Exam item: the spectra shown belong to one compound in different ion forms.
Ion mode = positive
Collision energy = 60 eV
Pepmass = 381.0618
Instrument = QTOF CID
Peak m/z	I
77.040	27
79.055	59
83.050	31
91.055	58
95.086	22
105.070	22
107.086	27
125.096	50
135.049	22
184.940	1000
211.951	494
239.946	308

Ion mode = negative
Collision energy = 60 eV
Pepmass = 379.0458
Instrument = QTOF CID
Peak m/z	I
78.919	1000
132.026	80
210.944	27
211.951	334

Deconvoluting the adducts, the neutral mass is 380.0545 from 381.0618 as [M+H]+, 380.0531 from 379.0458 as [M-H]-.
Q: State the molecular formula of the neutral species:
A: C17H18BrFN2O2
Q: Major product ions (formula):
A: from the [M+H]+ precursor, 239.946 C9H4BrFNO+; 211.951 C8H4BrFN+; 125.096 C8H13O+; 83.050 C5H7O+
Q: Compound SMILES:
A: CC1(C)C(NC(=O)c2cc3c(F)cc(Br)cc3[nH]2)C2CCOC21
